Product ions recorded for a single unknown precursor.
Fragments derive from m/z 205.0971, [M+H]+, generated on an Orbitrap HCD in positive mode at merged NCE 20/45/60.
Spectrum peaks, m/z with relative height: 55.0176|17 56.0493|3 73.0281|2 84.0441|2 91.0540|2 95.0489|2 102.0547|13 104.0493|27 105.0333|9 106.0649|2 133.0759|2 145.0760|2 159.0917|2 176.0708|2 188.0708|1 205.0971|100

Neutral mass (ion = [M+H]+): 205.0971 - 1.0073 = 204.0898 Da.
For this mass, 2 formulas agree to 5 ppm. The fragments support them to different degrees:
C11H12N2O2 -0.3 ppm, 100%
C6H13ClN6 +3.9 ppm, 4%
Unlike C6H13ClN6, C11H12N2O2 can explain m/z 104.0493, namely as C7H6N+.
Highest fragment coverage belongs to C11H12N2O2, which deviates by -0.3 ppm and has RDBE 7.
Annotated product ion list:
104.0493 C7H6N+, loss of C4H7NO2
102.0547 C4H8NO2+, loss of C7H5N
56.0493 C3H6N+, loss of C8H7NO2
55.0176 C3H3O+, loss of C8H10N2O
Annotated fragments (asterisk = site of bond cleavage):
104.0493 *N=C(*)c1ccccc1
102.0547 *CC(CN*)C(=O)O
Formula C11H12N2O2 - structure O=C(O)C1CN=C(c2ccccc2)NC1.
